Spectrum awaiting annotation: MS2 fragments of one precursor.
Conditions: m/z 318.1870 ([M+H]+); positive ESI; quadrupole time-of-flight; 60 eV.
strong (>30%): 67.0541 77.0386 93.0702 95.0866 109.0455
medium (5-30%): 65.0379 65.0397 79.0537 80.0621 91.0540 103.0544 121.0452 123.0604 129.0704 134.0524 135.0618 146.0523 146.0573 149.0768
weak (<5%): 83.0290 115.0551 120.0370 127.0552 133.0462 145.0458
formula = C19H24FNO2
smiles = O=C(NC(C1CC1)C1CC1)C1(c2cccc(F)c2)CCOCC1
